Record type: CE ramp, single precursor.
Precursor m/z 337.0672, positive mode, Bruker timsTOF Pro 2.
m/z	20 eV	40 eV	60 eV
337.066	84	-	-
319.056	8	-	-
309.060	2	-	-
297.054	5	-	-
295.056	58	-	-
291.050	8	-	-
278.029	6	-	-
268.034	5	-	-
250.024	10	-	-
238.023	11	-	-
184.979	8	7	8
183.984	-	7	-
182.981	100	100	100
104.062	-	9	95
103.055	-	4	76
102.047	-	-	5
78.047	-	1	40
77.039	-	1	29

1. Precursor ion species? [M+H]+
2. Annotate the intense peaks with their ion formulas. 295.056 C12H16BrN4+, 182.981 C8H8Br+, 104.062 C8H8+, 103.055 C8H7+, 77.039 C6H5+
3. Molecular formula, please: C14H17BrN4O
4. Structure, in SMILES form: CC(=O)NCCc1cn(Cc2cccc(C)c2Br)nn1
